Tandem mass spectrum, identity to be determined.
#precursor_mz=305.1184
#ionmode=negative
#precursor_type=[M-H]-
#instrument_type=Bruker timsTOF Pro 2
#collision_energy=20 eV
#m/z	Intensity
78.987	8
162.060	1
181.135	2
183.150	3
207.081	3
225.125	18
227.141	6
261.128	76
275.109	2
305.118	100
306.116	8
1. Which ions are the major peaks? 261.128 C11H21N2O3S-; 227.141 C11H19N2O3-; 225.125 C11H17N2O3-; 183.150 C10H19N2O-; 78.987 CH3O2S-
2. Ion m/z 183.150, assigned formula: C10H19N2O-
3. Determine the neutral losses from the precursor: CO2 (carbon dioxide) to 261.128
4. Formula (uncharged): C12H22N2O5S
5. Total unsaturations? 3
6. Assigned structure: CCC(C)C(NS(C)(=O)=O)C(=O)N1CCC(C(=O)O)C1
